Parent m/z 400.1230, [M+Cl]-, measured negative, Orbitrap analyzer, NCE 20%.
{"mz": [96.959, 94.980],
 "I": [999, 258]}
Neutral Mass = 365.1540
Formula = C21H20FN3O2
